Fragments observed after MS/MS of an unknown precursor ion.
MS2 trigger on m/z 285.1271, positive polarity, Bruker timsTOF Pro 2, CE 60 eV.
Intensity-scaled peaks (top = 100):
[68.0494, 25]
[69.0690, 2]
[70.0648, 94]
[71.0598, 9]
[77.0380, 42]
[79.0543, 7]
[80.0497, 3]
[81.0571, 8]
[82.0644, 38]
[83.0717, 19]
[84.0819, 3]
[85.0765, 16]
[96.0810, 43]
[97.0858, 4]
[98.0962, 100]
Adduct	[M+H]+
Formula	C13H20N2O3S
Name	2-methoxy-N-(1-methylpiperidin-4-yl)benzene-1-sulfonamide
Smiles	c1ccc(OC)c(S(=O)(=O)NC2CCN(C)CC2)c1
